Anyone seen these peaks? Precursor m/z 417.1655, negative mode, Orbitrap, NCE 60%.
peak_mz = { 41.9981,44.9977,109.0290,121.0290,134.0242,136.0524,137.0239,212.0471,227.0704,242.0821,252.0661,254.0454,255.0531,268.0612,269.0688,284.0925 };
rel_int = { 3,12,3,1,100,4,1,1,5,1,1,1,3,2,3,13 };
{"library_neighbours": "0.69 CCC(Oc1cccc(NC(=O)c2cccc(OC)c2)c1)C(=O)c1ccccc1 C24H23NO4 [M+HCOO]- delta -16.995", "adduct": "[M+HCOO]-", "formula": "C20H24N2O5", "fragments": "284.0925 C16H14NO4-; 269.0688 C15H11NO4-; 136.0524 C8H8O2-; 134.0242 C7H4NO2-; 41.9981 CNO-", "smiles": "COc1cc(C(=O)Nc2cccc(OCC(=O)N(C)C)c2)cc(OC)c1C"}
